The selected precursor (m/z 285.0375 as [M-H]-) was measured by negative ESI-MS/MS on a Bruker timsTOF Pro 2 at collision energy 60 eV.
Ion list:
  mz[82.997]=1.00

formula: C11H14N2O3S2
groups: sulfonamide, thiophene
smiles: CC(C)(C)c1cc(NS(=O)(=O)c2cccs2)no1
